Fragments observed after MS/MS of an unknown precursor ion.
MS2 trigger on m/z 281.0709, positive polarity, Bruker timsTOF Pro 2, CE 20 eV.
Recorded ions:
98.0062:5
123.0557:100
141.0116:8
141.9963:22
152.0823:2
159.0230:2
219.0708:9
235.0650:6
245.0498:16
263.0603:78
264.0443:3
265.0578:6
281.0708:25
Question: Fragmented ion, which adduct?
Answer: [M+H]+
Question: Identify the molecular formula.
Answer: C11H12N4O3S
Question: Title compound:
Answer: 2-{[(5-ethyl-1H-pyrazol-3-yl)formamido]methyl}-1,3-thiazole-4-carboxylic acid
Question: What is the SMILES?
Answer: CCc1cc(C(=O)NCc2nc(C(=O)O)cs2)n[nH]1
